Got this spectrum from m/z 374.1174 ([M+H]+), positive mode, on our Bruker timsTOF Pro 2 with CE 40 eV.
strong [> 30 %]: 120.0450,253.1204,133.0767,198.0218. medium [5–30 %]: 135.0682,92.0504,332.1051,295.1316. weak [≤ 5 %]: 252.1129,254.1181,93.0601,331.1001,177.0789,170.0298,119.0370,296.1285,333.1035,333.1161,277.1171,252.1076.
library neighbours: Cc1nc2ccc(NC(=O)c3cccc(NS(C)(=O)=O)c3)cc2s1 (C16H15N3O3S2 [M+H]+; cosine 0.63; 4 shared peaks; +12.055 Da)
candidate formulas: C12H18F3N3O7 (+1.2 ppm), C18H19N3O4S (+1.3 ppm), C10H20FN5O7S (+9.0 ppm), C14H20F4NO4P (+9.4 ppm); 112 CHNOPSFCl formulas within 10 ppm
formula: C18H19N3O4S
smiles: c1ccc(C(=O)Nc2ccc3c(c2)CCN3C(C)=O)cc1NS(C)(=O)=O
name: N-(1-acetyl-2,3-dihydro-1H-indol-5-yl)-3-methanesulfonamidobenzamide
